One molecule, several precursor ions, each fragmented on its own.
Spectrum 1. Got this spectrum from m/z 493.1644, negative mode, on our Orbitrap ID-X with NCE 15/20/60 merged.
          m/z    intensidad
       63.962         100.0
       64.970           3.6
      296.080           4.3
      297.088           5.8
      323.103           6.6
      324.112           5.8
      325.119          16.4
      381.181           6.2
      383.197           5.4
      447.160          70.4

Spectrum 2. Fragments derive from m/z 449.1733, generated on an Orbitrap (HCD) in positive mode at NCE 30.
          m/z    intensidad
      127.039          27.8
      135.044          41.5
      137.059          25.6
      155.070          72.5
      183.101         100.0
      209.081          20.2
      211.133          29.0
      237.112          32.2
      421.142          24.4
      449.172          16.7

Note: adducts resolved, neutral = 448.1662 from 493.1644 as [M+HCOO]-; 448.1660 from 449.1733 as [M+H]+.
Give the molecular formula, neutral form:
C22H28N2O6S
Fragment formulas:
from the [M+H]+ precursor, 421.142 C20H25N2O6S+; 237.112 C13H17O4+; 211.133 C12H19O3+; 209.081 C11H13O4+; 183.101 C10H15O3+
Please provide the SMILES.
c1(C(=O)Nc2ccc(N3CCCS3(=O)=O)cc2)cc(OCC)c(OCC)c(OCC)c1
